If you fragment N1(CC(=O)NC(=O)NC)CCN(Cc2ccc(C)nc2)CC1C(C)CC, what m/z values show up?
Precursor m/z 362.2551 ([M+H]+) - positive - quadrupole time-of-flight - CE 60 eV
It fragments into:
+++ (above 30% of base peak) | 106.0657 [C7H8N+]
++ (5-30%) | 108.0809 [C7H10N+],97.0765,79.0552 [C6H7+],77.0395 [C6H5+]
+ (below 5%) | 203.1423,84.0691 [C4H8N2+]
